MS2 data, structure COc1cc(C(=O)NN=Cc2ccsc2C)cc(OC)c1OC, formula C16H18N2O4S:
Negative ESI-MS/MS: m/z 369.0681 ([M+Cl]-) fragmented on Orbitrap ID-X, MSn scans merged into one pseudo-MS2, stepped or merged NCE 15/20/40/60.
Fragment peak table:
{"ms2": [[41.998,13],[137.024,28],[152.048,41],[178.051,10],[180.043,37],[333.091,100]]}
